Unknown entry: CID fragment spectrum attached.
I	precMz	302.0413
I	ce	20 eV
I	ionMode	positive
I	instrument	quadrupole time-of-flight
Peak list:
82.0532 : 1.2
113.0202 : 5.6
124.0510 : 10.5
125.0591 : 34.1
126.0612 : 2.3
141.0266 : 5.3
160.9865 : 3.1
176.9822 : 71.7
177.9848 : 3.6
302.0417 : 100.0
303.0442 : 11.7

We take [M+H]+, so the intact neutral weighs 302.0413 - 1.0073 = 301.0340 Da.
Within 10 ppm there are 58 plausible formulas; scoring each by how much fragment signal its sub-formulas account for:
C8H10F3N3O4S -1.3 ppm, 92%
C11H9F2N3O3S +2.5 ppm, 92%
C7H8F4N5O2P -3.8 ppm, 92%
C8H8ClF4N5O -4.4 ppm, 92%
Fragment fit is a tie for C11H9F2N3O3S and C8H10F3N3O4S. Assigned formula C11H9F2N3O3S (+2.5 ppm, RDBE 8).
Reading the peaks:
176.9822 C6H3F2O2S+, loss of C5H7N3O
160.9865 C6H3F2OS+, loss of C5H7N3O2
124.0510 C5H6N3O+, loss of C6H4F2O2S
113.0202 C6H3F2+, loss of C5H7N3O3S
Fragment-to-structure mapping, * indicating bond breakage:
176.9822 *S(=O)(=O)c1cccc(F)c1F
124.0510 *Nc1nnc(C2CC2)o1
113.0202 *c1cccc(F)c1F
Record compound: N-(5-cyclopropyl-1,3,4-oxadiazol-2-yl)-2,3-difluorobenzene-1-sulfonamide [C11H9F2N3O3S] O=S(=O)(Nc1nnc(C2CC2)o1)c1cccc(F)c1F
